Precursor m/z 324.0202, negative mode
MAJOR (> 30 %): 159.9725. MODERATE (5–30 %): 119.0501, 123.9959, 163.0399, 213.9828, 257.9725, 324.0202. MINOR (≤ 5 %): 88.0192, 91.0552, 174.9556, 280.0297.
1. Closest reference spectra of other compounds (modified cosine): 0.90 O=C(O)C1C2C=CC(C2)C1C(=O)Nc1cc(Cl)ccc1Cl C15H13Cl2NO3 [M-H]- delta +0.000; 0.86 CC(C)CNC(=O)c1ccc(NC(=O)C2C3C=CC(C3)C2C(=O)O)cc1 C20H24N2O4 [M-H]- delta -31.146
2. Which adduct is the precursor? [M-H]-
3. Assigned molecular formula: C15H13Cl2NO3
4. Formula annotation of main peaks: 257.9725 C10H6Cl2NO3-, 213.9828 C9H6Cl2NO-, 159.9725 C6H4Cl2N-
5. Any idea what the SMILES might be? O=C(O)C1C2C=CC(C2)C1C(=O)Nc1ccc(Cl)c(Cl)c1
6. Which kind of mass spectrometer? Orbitrap ID-X, MSn scans merged into one pseudo-MS2
7. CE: stepped or merged NCE 20/30/40/60
